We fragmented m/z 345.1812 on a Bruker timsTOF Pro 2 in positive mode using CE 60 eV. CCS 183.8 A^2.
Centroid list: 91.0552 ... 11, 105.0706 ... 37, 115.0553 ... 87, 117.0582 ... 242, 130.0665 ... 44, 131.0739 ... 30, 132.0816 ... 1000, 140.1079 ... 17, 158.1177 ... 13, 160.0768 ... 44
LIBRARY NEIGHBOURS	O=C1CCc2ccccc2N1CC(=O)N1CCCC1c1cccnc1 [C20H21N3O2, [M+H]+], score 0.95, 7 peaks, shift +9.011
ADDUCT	[M+H]+
CANDIDATE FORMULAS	C11H26ClFN6O3 (+0.1 ppm), C19H24N2O4 (+0.9 ppm), C19H27ClF2O (+6.0 ppm), C11H29ClN6O2S (-6.4 ppm), C13H29ClN2O6 (+7.3 ppm); 51 CHNOPSFCl formulas within 10 ppm
FORMULA	C19H24N2O4
FRAGMENTS	160.0768 C10H10NO+; 132.0816 C9H10N+; 130.0665 C9H8N+; 117.0582 C8H7N+; 115.0553 C9H7+
RDBE	9
GROUPS	carboxylic acid, amide, lactam, benzene ring, piperidine
SMILES	O=C(O)CCC1CCN(C(=O)CN2C(=O)CCc3ccccc32)CC1
